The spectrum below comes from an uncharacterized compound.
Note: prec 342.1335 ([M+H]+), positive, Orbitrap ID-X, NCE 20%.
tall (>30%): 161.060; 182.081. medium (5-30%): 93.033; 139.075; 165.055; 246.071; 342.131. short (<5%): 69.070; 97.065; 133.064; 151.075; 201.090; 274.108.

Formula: C19H19NO5
Smiles: COc1cc(OC)cc(C(=O)NCC(c2ccco2)c2ccco2)c1
